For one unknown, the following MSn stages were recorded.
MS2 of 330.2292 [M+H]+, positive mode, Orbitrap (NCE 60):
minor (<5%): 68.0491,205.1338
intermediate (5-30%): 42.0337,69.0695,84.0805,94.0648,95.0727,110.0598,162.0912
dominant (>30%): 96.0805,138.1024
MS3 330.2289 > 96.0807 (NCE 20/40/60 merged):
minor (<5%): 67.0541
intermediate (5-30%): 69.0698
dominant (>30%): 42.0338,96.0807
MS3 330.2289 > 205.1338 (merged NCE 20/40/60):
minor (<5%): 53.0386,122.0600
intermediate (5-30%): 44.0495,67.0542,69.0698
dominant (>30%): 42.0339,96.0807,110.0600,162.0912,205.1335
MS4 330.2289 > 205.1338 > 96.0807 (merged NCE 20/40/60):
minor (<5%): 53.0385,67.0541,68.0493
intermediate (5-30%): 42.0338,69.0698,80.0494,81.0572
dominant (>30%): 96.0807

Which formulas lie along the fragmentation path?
C18H28N5O+ -(C12H18N4O)-> C6H10N+
C18H28N5O+ -(C6H11N3)-> C12H17N2O+ -(C6H7NO)-> C6H10N+
So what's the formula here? C18H27N5O. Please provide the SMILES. Cc1cccnc1OC1CCN(Cc2nnc(C(C)C)n2C)CC1.
